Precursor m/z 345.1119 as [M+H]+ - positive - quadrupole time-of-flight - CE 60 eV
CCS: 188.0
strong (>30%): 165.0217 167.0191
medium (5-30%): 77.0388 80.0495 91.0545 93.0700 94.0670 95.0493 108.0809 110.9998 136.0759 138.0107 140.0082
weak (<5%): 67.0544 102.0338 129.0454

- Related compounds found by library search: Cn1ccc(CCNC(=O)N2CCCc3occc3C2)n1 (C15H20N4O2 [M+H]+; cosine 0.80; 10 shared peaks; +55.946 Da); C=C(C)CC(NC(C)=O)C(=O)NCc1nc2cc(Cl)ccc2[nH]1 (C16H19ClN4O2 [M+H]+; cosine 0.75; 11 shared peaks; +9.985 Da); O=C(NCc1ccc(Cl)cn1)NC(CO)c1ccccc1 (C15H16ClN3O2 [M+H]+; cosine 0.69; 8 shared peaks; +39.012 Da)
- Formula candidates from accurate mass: C17H17ClN4O2 (+1.8 ppm), C12H17FN6O3S (-6.0 ppm), C14H23ClF2O3S (+6.3 ppm); 93 CHNOPSFCl formulas within 10 ppm
- What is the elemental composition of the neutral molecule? C17H17ClN4O2
- What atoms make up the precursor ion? C17H18ClN4O2+
- Canonical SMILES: O=C1NC2(C(=O)NCc3nc4cc(Cl)ccc4[nH]3)CC3CC1C2C3
